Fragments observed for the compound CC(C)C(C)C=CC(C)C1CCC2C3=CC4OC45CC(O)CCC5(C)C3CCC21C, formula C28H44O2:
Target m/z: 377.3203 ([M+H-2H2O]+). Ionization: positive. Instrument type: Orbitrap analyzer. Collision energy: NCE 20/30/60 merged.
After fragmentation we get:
# INTENSE (>30%)
69.069 [C5H9+],377.320 [C28H41+]
# MODERATE (5-30%)
55.054 [C4H7+],57.070 [C4H9+],81.069 [C6H9+],83.085 [C6H11+],125.132 [C9H17+],251.179 [C19H23+],252.187 [C19H24+],253.195 [C19H25+],293.227 [C22H29+]
